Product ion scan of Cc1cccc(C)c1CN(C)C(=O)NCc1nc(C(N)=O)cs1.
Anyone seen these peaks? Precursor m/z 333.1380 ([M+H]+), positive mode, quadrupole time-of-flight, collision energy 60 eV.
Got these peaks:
strong (>30%): 91.054 119.085
medium (5-30%): 77.039 93.070 94.065 103.055 104.061 117.070 120.082
weak (<5%): 79.053 118.066 122.059
Collision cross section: 185.4
